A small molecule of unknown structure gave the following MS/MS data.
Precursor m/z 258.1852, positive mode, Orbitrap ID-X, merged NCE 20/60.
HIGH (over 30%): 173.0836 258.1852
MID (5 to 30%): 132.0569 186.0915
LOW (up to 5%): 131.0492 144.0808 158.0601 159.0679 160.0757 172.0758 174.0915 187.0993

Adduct [M+H]+ -> M = 258.1852 - 1.0073 = 257.1779 Da
Within 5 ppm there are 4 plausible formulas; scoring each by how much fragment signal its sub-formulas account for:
C17H23NO -0.2 ppm, 100%
C7H21F2N7O +1.4 ppm, 9%
C14H24FNO2 -4.6 ppm, 0%
C12H23F4N +4.9 ppm, 0%
We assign C17H23NO, which fits the MS/MS peaks best (-0.2 ppm; RDBE = 7).
The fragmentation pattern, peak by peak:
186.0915 C12H12NO+, loss of C5H12
173.0836 C11H11NO+, loss of C6H13
158.0601 C10H8NO+, loss of C7H16
Portions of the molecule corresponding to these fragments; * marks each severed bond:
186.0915 *CCc1cc(=O)c2ccccc2n1C
173.0836 *Cc1cc(=O)c2ccccc2n1C
158.0601 *c1cc(=O)c2ccccc2n1C
Thus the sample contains Schinifoline (C17H23NO), drawn as CCCCCCCc1cc(=O)c2ccccc2n1C.
